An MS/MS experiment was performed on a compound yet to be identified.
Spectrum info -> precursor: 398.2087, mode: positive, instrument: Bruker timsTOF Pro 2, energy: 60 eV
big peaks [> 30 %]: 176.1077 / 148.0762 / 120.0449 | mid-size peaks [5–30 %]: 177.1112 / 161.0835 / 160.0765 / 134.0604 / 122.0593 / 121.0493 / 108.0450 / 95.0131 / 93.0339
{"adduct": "[M+H]+", "formula": "C22H27N3O4", "smiles": "CC1(C)CN(CC(=O)NC2CCN(C(=O)c3ccco3)CC2)c2ccccc2O1"}
